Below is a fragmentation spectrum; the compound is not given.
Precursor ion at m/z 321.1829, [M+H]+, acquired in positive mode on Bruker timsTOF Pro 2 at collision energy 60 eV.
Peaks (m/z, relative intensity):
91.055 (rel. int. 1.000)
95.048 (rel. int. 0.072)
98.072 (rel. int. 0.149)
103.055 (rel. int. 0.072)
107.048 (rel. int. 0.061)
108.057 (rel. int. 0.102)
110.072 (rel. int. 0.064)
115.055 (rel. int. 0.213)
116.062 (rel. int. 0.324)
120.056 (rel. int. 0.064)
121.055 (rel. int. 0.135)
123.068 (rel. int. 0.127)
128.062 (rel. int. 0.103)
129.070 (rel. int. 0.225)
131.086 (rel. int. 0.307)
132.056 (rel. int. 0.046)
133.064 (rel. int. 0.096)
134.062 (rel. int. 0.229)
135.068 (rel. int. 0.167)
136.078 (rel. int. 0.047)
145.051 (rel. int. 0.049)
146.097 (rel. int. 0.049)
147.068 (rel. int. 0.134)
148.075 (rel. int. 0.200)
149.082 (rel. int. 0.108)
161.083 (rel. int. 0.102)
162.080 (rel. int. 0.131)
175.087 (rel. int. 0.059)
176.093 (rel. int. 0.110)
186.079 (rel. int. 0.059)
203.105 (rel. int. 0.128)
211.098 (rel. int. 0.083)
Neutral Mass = 320.1749
Precursor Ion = C18H21N6+
Fragments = 203.105 C9H11N6+; 176.093 C8H10N5+; 131.086 C10H11+; 129.070 C10H9+; 116.062 C9H8+; 115.055 C9H7+; 98.072 C4H8N3+; 91.055 C7H7+
Formula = C18H20N6
Groups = aniline nitrogen, benzene ring, pyrrolidine, pyrazole, pyrimidine
Smiles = Cc1cc(N)n(-c2cc(N3CCCC3c3ccccc3)ncn2)n1
